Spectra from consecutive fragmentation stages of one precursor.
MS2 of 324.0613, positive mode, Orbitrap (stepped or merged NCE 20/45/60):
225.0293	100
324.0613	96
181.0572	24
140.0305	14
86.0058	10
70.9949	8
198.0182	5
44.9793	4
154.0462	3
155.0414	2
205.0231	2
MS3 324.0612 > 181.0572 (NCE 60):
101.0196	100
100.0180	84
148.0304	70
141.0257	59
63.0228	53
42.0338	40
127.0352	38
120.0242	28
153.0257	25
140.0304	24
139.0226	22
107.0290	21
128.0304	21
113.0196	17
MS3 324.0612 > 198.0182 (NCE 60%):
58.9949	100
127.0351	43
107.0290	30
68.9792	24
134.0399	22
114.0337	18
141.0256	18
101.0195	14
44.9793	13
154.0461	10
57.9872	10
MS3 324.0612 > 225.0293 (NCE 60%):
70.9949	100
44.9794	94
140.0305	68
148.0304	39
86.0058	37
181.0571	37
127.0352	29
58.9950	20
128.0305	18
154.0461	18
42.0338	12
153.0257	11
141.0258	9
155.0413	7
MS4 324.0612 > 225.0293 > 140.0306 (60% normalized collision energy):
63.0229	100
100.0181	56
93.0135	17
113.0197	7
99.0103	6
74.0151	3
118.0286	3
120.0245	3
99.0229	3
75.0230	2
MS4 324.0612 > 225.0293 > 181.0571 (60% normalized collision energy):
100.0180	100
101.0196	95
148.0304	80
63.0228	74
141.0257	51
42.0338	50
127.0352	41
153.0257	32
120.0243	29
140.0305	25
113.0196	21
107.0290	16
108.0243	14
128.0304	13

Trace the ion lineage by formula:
C14H12F2N3O2S+ -(C4H5NO2)-> C10H7F2N2S+ -(CS)-> C9H7F2N2+
ADDUCT: [M+H]+
FORMULA: C14H11F2N3O2S
SMILES: O=C1CCC(=O)N1Cc1csc(Nc2c(F)cccc2F)n1
